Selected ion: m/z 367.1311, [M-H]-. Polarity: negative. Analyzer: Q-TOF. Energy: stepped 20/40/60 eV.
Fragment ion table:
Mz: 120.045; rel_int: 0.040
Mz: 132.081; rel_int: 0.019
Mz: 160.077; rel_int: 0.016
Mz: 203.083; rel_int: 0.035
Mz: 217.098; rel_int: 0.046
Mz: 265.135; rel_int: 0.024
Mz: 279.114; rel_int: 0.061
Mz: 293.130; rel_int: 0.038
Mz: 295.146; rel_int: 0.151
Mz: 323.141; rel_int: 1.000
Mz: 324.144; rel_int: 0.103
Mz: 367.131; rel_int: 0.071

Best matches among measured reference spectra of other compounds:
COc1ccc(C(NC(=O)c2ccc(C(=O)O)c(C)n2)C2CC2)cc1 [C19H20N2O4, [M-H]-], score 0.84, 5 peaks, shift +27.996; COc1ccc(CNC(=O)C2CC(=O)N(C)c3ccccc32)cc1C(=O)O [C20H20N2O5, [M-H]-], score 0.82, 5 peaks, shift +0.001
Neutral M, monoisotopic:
368.1372
Write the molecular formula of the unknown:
C20H20N2O5
What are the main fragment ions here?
323.141 C19H19N2O3-; 295.146 C18H19N2O2-; 293.130 C18H17N2O2-; 279.114 C17H15N2O2-; 217.098 C12H13N2O2-; 203.083 C11H11N2O2-; 120.045 C7H6NO-
Which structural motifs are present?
carboxylic acid, amide, lactam, methoxy, benzene ring
Structure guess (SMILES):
COc1ccc(CNC(=O)c2cccc(N3CCCC3=O)c2)cc1C(=O)O
Any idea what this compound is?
2-methoxy-5-({[3-(2-oxopyrrolidin-1-yl)phenyl]formamido}methyl)benzoic acid
